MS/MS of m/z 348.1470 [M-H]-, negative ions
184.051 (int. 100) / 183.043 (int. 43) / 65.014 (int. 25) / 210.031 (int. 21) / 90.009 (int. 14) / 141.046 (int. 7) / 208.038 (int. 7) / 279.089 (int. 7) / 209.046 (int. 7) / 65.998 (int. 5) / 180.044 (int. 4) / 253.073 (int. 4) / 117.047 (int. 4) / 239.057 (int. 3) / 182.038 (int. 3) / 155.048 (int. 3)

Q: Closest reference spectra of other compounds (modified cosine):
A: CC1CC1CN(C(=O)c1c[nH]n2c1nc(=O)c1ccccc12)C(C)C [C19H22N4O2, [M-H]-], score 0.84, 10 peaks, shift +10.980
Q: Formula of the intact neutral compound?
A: C19H19N5O2
Q: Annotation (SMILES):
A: C(#N)CCN(C(=O)c1c[nH]n2c1nc(=O)c1ccccc12)C(C)C1CC1
Q: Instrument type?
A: Bruker timsTOF Pro 2
Q: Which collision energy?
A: 60 eV
Q: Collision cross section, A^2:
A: 182.3
